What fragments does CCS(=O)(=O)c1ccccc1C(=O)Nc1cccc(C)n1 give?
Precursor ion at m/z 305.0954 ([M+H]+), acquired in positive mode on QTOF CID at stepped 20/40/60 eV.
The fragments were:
305.096/29
197.027/77
168.996/100
111.027/15
104.026/23
97.011/8
86.061/8
76.031/8
Ion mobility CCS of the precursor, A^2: 164.7
